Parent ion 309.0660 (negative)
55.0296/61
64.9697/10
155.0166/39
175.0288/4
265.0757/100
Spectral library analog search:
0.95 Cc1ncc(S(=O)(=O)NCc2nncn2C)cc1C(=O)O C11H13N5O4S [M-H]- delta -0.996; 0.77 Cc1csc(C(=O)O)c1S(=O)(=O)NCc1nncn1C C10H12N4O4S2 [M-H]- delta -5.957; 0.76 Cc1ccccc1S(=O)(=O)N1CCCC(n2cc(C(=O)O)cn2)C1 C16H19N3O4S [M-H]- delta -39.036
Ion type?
[M-H]-
Molecular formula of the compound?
C12H14N4O4S
Composition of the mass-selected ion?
C12H13N4O4S-
Which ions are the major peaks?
265.0757 C11H13N4O2S-; 155.0166 C7H7O2S-; 64.9697 HO2S-
Deduced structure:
Cc1cc(S(=O)(=O)NCc2nncn2C)ccc1C(=O)O
Instrument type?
Orbitrap ID-X
Collision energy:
NCE 30
